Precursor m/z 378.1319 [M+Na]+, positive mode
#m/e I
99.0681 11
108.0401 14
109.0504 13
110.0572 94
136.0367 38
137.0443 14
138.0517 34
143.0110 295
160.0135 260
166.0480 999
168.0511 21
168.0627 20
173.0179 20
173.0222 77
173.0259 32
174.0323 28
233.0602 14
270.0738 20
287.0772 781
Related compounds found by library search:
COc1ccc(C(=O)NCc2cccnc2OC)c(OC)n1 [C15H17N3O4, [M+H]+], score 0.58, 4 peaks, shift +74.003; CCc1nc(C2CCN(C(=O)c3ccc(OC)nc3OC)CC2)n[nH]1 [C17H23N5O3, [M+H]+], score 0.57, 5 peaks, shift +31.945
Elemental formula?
C20H21NO5
Assigned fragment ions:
287.0772 C13H14NNaO5+, 173.0222 C10H5O3+, 166.0480 C6H9NNaO3+, 160.0135 C7H5NaO3+, 143.0110 C7H4NaO2+, 138.0517 C5H9NNaO2+, 136.0367 C5H7NNaO2+, 110.0572 C4H9NNaO+
Propose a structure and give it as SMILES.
O=C(OCC(=O)N1CCOCC1)c1ccccc1OCc1ccccc1
Instrument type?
Bruker timsTOF Pro 2
Collision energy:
40 eV
Collision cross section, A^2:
184.7
